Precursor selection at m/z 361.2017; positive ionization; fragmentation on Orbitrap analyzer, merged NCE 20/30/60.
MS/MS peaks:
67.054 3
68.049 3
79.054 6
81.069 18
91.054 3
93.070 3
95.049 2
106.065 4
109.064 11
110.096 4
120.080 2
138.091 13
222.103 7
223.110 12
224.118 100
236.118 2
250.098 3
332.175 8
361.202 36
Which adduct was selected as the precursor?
[M+H]+
Note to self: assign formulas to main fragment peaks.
332.175 C21H22N3O+, 224.118 C14H14N3+, 138.091 C8H12NO+, 109.064 C7H9O+, 81.069 C6H9+
Deduce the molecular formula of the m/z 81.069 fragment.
C6H9+
Best-fit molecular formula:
C22H24N4O
Which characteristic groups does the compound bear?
amide; secondary amine; benzene ring; pyridine; piperidine; imidazole
Molecular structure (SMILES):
c1(-c2ccc(NC(=O)C3CC34CCNCC4)cc2)cn2cccc(C)c2n1
